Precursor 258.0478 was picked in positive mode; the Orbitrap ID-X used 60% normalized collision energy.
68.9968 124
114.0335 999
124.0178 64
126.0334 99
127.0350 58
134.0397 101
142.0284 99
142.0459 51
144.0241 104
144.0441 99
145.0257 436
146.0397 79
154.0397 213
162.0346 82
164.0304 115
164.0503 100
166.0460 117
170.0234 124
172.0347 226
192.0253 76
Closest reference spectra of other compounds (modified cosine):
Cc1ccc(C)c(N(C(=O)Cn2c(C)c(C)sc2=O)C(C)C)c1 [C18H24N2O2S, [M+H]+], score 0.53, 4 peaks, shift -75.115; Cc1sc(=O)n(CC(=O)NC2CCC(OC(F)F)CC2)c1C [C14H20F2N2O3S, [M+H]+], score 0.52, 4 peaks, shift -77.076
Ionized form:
[M+H]+
Neutral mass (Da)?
257.0412
Candidate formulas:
C5H7ClF3N7 (+0.7 ppm), C9H17Cl2NOS (-1.0 ppm), C10H6F3N3O2 (-2.7 ppm), C11H10F2NO2P (-4.7 ppm); 12 CHNOPSFCl formulas within 5 ppm
Formula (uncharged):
C10H6F3N3O2
Translate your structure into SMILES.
O=C(O)c1cn(-c2ccccc2C(F)(F)F)nn1
Compound:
1-[2-(trifluoromethyl)phenyl]-1H-1,2,3-triazole-4-carboxylic acid
